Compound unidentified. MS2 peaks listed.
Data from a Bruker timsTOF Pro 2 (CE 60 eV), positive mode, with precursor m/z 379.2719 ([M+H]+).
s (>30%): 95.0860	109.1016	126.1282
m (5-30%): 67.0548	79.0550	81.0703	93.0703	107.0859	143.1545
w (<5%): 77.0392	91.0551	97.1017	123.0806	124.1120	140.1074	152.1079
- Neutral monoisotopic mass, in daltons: 378.2631
- Precursor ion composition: C20H35N4O3+
- Fragment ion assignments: 143.1545 C8H19N2+; 126.1282 C8H16N+; 109.1016 C8H13+; 95.0860 C7H11+; 93.0703 C7H9+; 81.0703 C6H9+; 79.0550 C6H7+; 67.0548 C5H7+
- Peak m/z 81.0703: C6H9+
- Seeing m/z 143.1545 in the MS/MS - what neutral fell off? C12H16N2O3
- Deduce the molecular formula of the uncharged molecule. C20H34N4O3
- Calc. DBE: 6
- Which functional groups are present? amide; urea
- Compound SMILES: C(NC(=O)CNC(=O)NC)C1CCC(CNC(=O)C2CCC3CC3C2)CC1
